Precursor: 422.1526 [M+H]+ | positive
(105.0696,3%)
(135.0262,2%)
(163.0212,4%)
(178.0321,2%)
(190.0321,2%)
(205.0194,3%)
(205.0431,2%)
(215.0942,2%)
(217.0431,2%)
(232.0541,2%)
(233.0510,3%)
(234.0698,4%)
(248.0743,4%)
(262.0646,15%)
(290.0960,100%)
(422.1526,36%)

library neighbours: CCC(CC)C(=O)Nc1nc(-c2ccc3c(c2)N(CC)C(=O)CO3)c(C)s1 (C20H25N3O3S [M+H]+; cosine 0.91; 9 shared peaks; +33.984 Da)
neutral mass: 421.1460
formula: C23H23N3O3S
fragments: 290.0960 C14H16N3O2S+; 262.0646 C12H12N3O2S+; 234.0698 C11H12N3OS+; 105.0696 C8H9+
groups: amide; lactam; benzene ring; thiazole
smiles: CCN1C(=O)COc2ccc(-c3nc(NC(=O)CCc4ccccc4)sc3C)cc21
instrument: Orbitrap ID-X, MSn scans merged into one pseudo-MS2
collision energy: NCE 20/40/45/60 merged
